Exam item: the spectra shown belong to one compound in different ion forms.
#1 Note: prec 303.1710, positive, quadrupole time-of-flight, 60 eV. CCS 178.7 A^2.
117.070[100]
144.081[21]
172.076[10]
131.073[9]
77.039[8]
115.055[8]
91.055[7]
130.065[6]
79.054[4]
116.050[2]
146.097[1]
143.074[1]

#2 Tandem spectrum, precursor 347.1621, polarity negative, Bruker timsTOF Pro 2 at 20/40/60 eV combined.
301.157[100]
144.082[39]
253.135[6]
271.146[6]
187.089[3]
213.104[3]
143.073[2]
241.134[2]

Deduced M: 302.1637 from 303.1710 as [M+H]+, 302.1639 from 347.1621 as [M+HCOO]-.
Q: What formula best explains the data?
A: C17H22N2O3
Q: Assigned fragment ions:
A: from the [M+HCOO]- precursor, 301.157 C17H21N2O3-, 271.146 C16H19N2O2-, 253.135 C16H17N2O-, 187.089 C11H11N2O-, 144.082 C10H10N-
Q: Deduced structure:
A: Cc1ccc2[nH]c(C(=O)NC3CC(CO)(CO)C3)cc2c1C
